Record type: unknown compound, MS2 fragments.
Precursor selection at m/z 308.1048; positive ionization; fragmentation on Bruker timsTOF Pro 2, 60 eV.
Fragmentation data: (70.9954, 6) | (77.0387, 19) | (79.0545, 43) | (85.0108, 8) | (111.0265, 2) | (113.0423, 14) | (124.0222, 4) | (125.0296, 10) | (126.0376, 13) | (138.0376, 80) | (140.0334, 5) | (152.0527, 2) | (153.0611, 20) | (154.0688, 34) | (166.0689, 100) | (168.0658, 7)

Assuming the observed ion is [M+H]+, M is 308.1048 - 1.0073 = 307.0975 Da.
Taking C12H16F3N3OS from the 46 candidates at 10 ppm (+2.9 ppm error, RDBE 5).
Fragment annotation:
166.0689 C9H12NS+, loss of C3H5F3N2O
154.0688 C8H12NS+, loss of C4H5F3N2O
153.0611 C8H11NS+, loss of C4H6F3N2O
138.0376 C7H8NS+, loss of C5H9F3N2O
126.0376 C6H8NS+, loss of C6H9F3N2O
125.0296 C6H7NS+, loss of C6H10F3N2O
Formula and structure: C12H16F3N3OS; O=C(NCCc1nc2c(s1)CCCC2)NCC(F)(F)F
